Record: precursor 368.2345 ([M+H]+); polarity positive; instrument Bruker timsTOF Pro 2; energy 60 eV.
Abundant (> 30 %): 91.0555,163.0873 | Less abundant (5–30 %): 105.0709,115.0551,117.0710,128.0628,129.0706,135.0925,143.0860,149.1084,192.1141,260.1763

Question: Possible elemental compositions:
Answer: C22H29N3O2 (+3.4 ppm), C19H33ClF3N (+5.1 ppm), C19H30F5N (-7.1 ppm); 31 CHNOPSFCl formulas within 10 ppm
Question: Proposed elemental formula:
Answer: C22H29N3O2
Question: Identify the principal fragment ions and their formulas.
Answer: 163.0873 C9H11N2O+; 129.0706 C10H9+; 91.0555 C7H7+
Question: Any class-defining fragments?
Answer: 91.0555 = benzyl/tropylium
Question: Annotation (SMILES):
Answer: Cn1nc2c(c1C(=O)N1CCCC(CO)(Cc3ccccc3)C1)CCCC2
